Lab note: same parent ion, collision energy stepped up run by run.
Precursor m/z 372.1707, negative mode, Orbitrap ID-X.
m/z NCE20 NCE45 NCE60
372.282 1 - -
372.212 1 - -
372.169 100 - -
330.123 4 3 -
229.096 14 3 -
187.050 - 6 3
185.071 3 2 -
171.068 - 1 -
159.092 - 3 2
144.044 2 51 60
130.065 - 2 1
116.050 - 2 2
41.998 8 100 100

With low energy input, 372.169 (C23H22N3O2-) is the prominent product ion; with high energy input, 41.998 (CNO-) is.
ADDUCT	[M-H]-
FRAGMENTS	229.096 C13H13N2O2-; 144.044 C9H6NO-; 41.998 CNO-
FORMULA	C23H23N3O2
CLASS	Isoquinolines and derivatives / Isoquinolones and derivatives
SMILES	CC(C)n1cc(C(=O)NCCc2c[nH]c3ccccc23)c2ccccc2c1=O
